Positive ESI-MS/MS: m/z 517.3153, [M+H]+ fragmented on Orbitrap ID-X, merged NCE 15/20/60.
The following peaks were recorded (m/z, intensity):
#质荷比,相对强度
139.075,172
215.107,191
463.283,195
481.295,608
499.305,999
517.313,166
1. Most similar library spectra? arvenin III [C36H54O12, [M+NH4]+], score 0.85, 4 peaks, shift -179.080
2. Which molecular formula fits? C30H44O7
3. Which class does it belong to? Lipids and lipid-like molecules > Prenol lipids
4. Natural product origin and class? Terpenoids / Triterpenoids / Lanostane, Tirucallane and Euphane triterpenoids
5. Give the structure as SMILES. CC(CC(=O)CC(C)C1CC(=O)C2(C)C3=C(C(=O)CC12C)C1(C)CCC(O)C(C)(C)C1CC3O)C(=O)O
6. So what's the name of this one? Ganoderic acid B
7. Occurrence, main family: Ganodermataceae
